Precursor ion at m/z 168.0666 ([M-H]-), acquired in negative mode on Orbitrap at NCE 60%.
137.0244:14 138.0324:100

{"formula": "C8H11NO3", "fragments": "138.0324 C7H6O3-, 137.0244 C7H5O3-", "class": "Benzenoids / Phenols", "np_class": "Alkaloids > Tyrosine alkaloids", "groups": "phenol, primary amine, benzene ring", "smiles": "NCCc1cc(O)c(O)c(O)c1", "name": "5-Hydroxydopamine"}
